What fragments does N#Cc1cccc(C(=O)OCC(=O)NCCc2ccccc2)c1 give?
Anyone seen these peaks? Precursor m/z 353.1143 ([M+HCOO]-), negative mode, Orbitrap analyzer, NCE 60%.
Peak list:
MZ            rel. int. [%] assignment
44.9977       100           CHO2-
102.0343      56            C7H4N-
146.0240      12            C8H4NO2-
